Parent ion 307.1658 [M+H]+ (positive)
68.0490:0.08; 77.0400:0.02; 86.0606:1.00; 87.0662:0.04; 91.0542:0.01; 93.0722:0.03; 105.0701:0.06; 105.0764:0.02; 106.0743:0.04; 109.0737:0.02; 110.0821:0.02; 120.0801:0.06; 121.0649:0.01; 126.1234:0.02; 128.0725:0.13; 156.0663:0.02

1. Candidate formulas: C16H22N2O4 (+1.8 ppm), C14H24F2N2OS (+2.6 ppm), C14H19FN6O (-6.3 ppm), C11H20F2N6O2 (-10.0 ppm); 25 CHNOPSFCl formulas within 10 ppm
2. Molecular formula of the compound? C16H22N2O4
3. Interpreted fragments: 128.0725 C6H10NO2+; 120.0801 C8H10N+; 105.0701 C8H9+; 86.0606 C4H8NO+; 68.0490 C4H6N+
4. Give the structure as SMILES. COCc1ccccc1CNC(=O)C1CC(O)CN1C(C)=O
5. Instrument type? Bruker timsTOF Pro 2
6. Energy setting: 40 eV
7. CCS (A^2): 167.5
